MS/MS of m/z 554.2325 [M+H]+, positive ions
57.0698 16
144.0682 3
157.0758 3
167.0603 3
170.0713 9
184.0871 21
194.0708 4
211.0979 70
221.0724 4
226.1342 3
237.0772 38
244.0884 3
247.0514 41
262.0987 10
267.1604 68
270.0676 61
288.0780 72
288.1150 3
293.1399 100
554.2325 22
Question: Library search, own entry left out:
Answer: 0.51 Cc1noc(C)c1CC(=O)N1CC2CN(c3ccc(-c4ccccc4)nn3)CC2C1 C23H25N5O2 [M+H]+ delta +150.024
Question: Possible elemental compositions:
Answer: C23H40ClF4NO5S (+0.1 ppm), C30H28FN7O3 (+2.6 ppm), C17H36ClF3N9O4P (-2.9 ppm), C20H40N7O5PS2 (-3.2 ppm); 198 CHNOPSFCl formulas within 5 ppm
Question: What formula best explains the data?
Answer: C30H28FN7O3
Question: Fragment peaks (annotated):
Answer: 293.1399 C17H17N4O+, 288.0780 C14H11FN3O3+, 211.0979 C12H11N4+
Question: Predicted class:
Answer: Organooxygen compounds / Ethers
Question: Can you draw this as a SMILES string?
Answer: CNC(=O)c1cc(Oc2ccc(NC(=O)Nc3cc(C(C)(C)C)nn3-c3ccc4ncccc4c3)c(F)c2)ccn1
Question: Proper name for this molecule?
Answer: Rebastinib
Question: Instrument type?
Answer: Orbitrap ID-X
Question: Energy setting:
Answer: merged NCE 20/45/60
